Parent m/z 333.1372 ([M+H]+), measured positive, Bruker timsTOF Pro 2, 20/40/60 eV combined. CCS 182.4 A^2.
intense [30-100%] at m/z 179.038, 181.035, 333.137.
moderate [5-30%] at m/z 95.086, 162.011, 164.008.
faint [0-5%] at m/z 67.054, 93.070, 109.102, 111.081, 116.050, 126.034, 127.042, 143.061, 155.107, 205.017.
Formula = C18H21ClN2O2
Smiles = C1C(CC(=O)Nc2ccc3cccc(Cl)c3n2)CCOC1CC
